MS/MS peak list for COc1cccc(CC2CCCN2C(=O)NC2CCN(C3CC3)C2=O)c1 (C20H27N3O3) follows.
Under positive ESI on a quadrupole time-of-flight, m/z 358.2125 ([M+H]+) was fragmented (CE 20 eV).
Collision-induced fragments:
strong (>30%): 218.1182 [C13H16NO2+] 358.2133 [C20H28N3O3+]
medium (5-30%): 167.0820 [C8H11N2O2+] 192.1388 [C12H18NO+]
weak (<5%): 141.1026 [C7H13N2O+]
